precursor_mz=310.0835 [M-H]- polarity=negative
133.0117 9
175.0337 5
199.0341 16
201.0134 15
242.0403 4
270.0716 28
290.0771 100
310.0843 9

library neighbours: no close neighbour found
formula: C14H15F2N3OS
smiles: CCN(CC(F)F)C(=O)Nc1ncc(-c2ccccc2)s1
instrument: Bruker timsTOF Pro 2
collision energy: 20 eV
ccs: 172.3
